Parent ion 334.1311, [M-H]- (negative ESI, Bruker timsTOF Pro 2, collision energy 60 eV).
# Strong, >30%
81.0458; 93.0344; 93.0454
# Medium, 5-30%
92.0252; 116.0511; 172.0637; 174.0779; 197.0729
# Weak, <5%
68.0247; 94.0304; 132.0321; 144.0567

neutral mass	335.1382
precursor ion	C18H16N5O2-
fragments	197.0729 C12H9N2O-, 116.0511 C8H6N-, 93.0454 C5H5N2-, 93.0344 C6H5O-, 92.0252 C4H2N3-
formula	C18H17N5O2
rdbe	13
groups	amide; benzene ring; pyridine
smiles	O=C(NCc1nncn1C1CC1)c1ccccc1Oc1cccnc1
